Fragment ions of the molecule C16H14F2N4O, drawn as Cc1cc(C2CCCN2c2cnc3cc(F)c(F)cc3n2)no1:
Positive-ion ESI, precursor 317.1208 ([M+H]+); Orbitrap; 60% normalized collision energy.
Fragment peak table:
53.038|4
68.049|6
69.057|4
70.065|4
80.049|3
93.057|4
94.065|3
165.026|32
167.042|8
179.041|3
181.057|5
183.036|51
194.052|6
205.057|13
206.052|11
207.073|6
217.057|14
219.060|17
232.068|8
234.084|100
